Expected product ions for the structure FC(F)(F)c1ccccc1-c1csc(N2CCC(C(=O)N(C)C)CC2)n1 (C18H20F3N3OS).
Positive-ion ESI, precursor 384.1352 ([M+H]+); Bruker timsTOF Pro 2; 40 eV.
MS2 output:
140.108,36 <C8H14NO+>|183.008,9|237.030,100|257.036,8 <C11H8F3N2S+>|263.046,12|290.069,6|291.077,52|311.083,26 <C15H14F3N2S+>|319.072,41 <C16H13F2N2OS+>|339.078,13 <C16H14F3N2OS+>|344.124,9 <C18H19FN3OS+>|364.130,15 <C18H20F2N3OS+>
Ion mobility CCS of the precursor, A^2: 185.5
